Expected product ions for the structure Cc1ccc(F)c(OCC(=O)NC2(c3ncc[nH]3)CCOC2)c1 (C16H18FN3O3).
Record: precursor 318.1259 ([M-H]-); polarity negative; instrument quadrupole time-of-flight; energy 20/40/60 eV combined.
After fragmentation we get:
mz,intensity,formula
103.0427,3,C7H5N-
104.0507,5,C7H6N-
105.0347,2,C7H5O-
106.0538,2,C6H6N2-
106.0664,5,C7H8N-
107.0619,19,C6H7N2-
124.0571,100,C7H7FN-
125.0417,89,C7H6FO-
132.0461,13,
133.0426,2,
134.0618,14,
135.0567,49,C7H7N2O-
162.0567,19,
182.0627,53,C9H9FNO2-
192.0784,16,
318.1259,11,C16H17FN3O3-
